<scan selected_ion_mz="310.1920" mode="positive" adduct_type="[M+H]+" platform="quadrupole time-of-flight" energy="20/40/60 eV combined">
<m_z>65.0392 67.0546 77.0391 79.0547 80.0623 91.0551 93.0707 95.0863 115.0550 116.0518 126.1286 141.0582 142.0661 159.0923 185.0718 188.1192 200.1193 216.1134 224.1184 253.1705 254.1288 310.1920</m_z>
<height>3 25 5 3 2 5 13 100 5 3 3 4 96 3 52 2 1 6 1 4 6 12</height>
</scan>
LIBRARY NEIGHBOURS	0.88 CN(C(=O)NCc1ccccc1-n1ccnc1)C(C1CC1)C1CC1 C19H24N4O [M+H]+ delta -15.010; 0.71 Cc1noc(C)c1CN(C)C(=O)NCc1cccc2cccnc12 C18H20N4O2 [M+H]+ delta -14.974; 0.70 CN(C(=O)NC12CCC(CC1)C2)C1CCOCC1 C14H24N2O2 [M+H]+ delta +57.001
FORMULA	C19H23N3O
RDBE	10
SMILES	CN(C(=O)NCc1cccc2cccnc12)C(C1CC1)C1CC1
